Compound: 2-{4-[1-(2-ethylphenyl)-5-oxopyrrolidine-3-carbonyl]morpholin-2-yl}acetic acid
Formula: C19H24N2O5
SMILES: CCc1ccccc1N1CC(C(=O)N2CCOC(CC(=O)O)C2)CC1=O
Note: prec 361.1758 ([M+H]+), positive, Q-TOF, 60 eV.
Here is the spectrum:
strong (>30%): 119.0736 134.0972
medium (5-30%): 118.0660
weak (<5%): 91.0550 132.0815
